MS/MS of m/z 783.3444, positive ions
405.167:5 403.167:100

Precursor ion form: [2M+Na]+
neutral_monoisotopic_mass: 380.1770
Identify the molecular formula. C19H28N2O4S
MS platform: Bruker timsTOF Pro 2
Which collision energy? 40 eV
CCS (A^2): 263.1
